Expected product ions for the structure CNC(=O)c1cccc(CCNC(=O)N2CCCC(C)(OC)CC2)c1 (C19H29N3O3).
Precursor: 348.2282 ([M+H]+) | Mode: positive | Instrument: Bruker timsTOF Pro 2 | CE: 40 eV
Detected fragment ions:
M/Z|I
83.0857|0.147
93.0704|0.168
95.0861|0.765
96.0812|0.136
110.0976|0.714
112.1132|0.775
131.0507|0.208
138.0925|0.245
148.0763|0.560
162.0926|1.000
174.0554|0.605
205.0974|0.730
CCS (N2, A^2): 270.6
